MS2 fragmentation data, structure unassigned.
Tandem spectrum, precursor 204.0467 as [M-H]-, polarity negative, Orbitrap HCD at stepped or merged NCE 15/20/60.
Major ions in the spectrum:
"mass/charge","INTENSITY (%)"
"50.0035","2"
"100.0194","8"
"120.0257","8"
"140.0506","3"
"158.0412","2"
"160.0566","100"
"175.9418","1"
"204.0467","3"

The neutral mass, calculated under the [M-H]- assumption, is 204.0467 + 1.0073 = 205.0540 Da.
Within 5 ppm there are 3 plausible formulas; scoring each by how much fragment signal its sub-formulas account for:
C11H8FNO2 +0.3 ppm, 99%
C6H11F4NS -4.2 ppm, 0%
C6H9ClFN5 +4.5 ppm, 10%
The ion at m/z 160.0566 discriminates the candidates: C11H8FNO2 gives C10H7FN-, while C6H9ClFN5 offers no subformula.
Assigned: C11H8FNO2; ppm error +0.3; rings + double bonds 8.
Fragment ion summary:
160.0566 C10H7FN-, loss of carbon dioxide (CO2)
140.0506 C10H6N-, loss of CHFO2
120.0257 C7H3FN-, loss of C4H4O2
100.0194 C7H2N-, loss of C4H5FO2
Explained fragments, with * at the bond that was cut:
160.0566 *C1(c2cc(F)cc(C#N)c2)CC1
140.0506 *c1cc(C#N)cc(C2(*)CC2)c1
120.0257 *c1cc(F)cc(C#N)c1
100.0194 *c1cc(*)cc(C#N)c1
Assigned: 1-(3-cyano-5-fluorophenyl)cyclopropane-1-carboxylic acid / C11H8FNO2 / Fc1cc(C#N)cc(C2(C(=O)O)CC2)c1
